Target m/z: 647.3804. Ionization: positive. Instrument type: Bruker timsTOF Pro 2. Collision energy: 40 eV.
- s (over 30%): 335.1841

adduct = [2M+Na]+
formula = C18H24N4O
precursor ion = C36H48N8NaO2+
